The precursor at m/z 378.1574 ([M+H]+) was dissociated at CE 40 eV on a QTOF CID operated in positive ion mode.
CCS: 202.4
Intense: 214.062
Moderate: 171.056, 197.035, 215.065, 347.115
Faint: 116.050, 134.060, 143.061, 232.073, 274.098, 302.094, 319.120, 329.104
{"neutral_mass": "377.1488", "precursor_ion": "C20H20N5O3+", "fragments": "214.062 C11H8N3O2+; 197.035 C11H5N2O2+; 171.056 C10H7N2O+", "formula": "C20H19N5O3", "rdbe": "14", "groups": "amide; benzene ring; pyrazole", "smiles": "CNC(=O)c1ccc(C)c(NC(=O)c2cc(C(N)=O)n(-c3ccccc3)n2)c1", "name": "N3-[2-methyl-5-(methylcarbamoyl)phenyl]-1-phenyl-1H-pyrazole-3,5-dicarboxamide"}
